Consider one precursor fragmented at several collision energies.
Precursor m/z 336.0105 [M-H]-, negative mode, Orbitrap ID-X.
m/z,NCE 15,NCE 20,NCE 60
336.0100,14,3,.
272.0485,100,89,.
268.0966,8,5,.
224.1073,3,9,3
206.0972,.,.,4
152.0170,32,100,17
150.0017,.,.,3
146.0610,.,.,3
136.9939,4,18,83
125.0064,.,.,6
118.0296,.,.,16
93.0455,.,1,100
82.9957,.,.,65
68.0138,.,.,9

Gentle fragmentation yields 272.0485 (C13H10N3O2S-) as the main ion, while stronger fragmentation makes 93.0455 (C5H5N2-) the main ion.
Can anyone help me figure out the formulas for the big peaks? 272.0485 C13H10N3O2S-, 152.0170 C7H6NOS-, 136.9939 C6H3NOS-, 93.0455 C5H5N2-, 82.9957 C4H3S-. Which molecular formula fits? C13H11N3O4S2. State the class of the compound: Amino acids, peptides, and analogues. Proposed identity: tenoxicam. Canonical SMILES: CN1C(C(=O)Nc2ccccn2)=C(O)c2sccc2S1(=O)=O.
